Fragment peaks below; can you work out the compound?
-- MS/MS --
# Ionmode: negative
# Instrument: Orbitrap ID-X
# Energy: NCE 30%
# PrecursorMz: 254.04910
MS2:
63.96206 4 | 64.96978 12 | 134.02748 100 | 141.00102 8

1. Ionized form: [M-H]-
2. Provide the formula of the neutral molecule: C11H13NO4S
3. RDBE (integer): 6
4. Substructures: carboxylic acid; sulfonamide; benzene ring
5. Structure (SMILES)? C=CCN(C)S(=O)(=O)c1cccc(C(=O)O)c1
